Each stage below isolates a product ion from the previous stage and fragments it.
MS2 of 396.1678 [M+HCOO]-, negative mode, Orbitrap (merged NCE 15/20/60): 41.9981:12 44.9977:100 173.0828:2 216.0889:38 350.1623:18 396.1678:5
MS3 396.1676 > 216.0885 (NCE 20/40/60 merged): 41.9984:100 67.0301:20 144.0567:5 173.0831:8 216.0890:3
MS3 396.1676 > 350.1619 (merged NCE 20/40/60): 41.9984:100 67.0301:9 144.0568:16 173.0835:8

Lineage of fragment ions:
C20H22N5O4- -(C10H12O3)-> C10H10N5O-
C20H22N5O4- -(CH2O2)-> C19H20N5O2-
Molecular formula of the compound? C19H21N5O2
Translate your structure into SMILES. COc1cccc(CCNC(=O)NCc2ccc(-n3ccnc3)nc2)c1
